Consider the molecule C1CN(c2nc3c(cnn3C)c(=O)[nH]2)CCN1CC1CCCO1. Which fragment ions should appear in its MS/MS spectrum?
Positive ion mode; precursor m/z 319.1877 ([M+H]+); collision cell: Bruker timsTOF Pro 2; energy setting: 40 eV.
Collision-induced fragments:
67.0544 (3) / 84.0808 (4) / 85.0650 (11) / 128.1074 (27) / 149.0465 (39) / 175.0618 (4) / 190.0734 (6) / 192.0890 (100) / 218.1043 (43) / 220.1190 (8) / 232.1076 (3) / 319.1866 (3)
CCS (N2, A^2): 181.1
